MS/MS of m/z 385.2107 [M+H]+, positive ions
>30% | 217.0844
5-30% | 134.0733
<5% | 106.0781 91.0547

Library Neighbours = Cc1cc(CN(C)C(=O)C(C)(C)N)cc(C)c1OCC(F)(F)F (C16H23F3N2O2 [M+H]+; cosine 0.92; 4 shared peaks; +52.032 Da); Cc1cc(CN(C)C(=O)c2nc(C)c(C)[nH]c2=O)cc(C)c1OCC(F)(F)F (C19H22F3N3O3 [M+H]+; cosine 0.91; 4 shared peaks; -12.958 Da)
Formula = C20H27F3N2O2
Fragments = 217.0844 C11H12F3O+
Groups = amide; primary amine; benzene ring; trifluoromethyl
Smiles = Cc1cc(CN(C)C(=O)C2(N)CC3(CCC3)C2)cc(C)c1OCC(F)(F)F
Instrument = Bruker timsTOF Pro 2
Collision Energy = 40 eV
Ccs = 194.8
